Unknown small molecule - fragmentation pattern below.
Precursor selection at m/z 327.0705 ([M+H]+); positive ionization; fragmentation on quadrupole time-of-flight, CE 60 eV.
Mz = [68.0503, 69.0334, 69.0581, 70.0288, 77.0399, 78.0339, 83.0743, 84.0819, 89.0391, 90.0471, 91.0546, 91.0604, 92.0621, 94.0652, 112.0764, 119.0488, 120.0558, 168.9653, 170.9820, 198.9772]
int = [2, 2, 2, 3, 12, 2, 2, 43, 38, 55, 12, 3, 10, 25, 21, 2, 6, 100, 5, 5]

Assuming [M+H]+, what neutral mass results? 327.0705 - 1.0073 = 326.0632 Da.
The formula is C14H19BrN2O2 (+0.7 ppm, RDBE 6).
Going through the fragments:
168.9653 C7H6Br+, loss of C7H14N2O2
112.0764 C6H10NO+, loss of C8H10BrNO
94.0652 C6H8N+, loss of C8H12BrNO2
92.0621 C7H8+, loss of C7H12BrN2O2
91.0546 C7H7+, loss of C7H13BrN2O2; benzyl/tropylium
90.0471 C7H6+, loss of C7H14BrN2O2
89.0391 C7H5+, loss of C7H15BrN2O2
84.0819 C5H10N+, loss of C9H10BrNO2; tetrahydropyridinium (piperidine type)
77.0399 C6H5+, loss of C8H15BrN2O2; phenyl
Everything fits N-[(5-bromo-2-methoxyphenyl)methyl]piperidine-4-carboxamide, C14H19BrN2O2, SMILES COc1ccc(Br)cc1CNC(=O)C1CCNCC1.
